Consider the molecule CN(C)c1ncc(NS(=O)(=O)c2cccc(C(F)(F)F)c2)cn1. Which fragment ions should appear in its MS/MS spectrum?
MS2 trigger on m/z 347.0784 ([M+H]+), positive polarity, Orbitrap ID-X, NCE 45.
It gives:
S [> 30 %]: 138.0896
M [5–30 %]: 109.0630 / 111.0787 / 123.0661
W [≤ 5 %]: 82.0521 / 137.0817 / 347.0782
